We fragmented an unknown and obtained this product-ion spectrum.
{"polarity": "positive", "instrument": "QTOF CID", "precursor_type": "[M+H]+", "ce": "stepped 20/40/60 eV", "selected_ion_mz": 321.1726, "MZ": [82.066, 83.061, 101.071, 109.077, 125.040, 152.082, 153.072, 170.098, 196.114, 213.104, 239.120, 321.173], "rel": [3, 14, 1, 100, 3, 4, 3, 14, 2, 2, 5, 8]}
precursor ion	C16H22FN4O2+
fragments	239.120 C12H16FN2O2+; 170.098 C9H13FNO+; 152.082 C7H10N3O+; 109.077 C6H9N2+; 83.061 C4H7N2+
formula	C16H21FN4O2
smiles	CC(COc1ccccc1F)NC(=O)NC(C)c1cnn(C)c1
name	1-[1-(2-fluorophenoxy)propan-2-yl]-3-[1-(1-methyl-1H-pyrazol-4-yl)ethyl]urea
